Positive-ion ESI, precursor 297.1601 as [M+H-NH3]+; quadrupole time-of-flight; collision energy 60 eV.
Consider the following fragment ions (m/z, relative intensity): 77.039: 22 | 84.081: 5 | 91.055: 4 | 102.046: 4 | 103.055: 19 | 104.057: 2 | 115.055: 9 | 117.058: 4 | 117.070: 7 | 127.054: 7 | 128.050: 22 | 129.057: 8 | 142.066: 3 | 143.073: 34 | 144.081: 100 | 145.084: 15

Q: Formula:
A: C18H23N3O2
Q: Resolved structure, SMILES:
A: Cn1cc(CCC(=O)N2CCCCC2C(N)=O)c2ccccc21
